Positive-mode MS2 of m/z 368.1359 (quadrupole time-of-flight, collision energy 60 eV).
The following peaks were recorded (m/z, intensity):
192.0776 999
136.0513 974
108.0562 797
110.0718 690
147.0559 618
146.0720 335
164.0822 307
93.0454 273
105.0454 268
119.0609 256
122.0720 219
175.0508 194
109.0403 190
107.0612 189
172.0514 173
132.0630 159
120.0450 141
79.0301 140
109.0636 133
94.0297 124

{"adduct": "[M+H]+", "candidate_formulas": "C13H20F3N5O2S (-1.0 ppm), C18H17N5O4 (+1.6 ppm), C16H19F2N5OS (+2.1 ppm), C16H14FN9O (-5.2 ppm); 89 CHNOPSFCl formulas within 10 ppm", "formula": "C18H17N5O4", "fragments": "192.0776 C9H10N3O2+, 136.0513 C6H6N3O+, 108.0562 C5H6N3+", "smiles": "O=C(CCc1nc(-c2ccoc2)no1)Nc1ccc(NC(=O)C2CC2)nc1"}
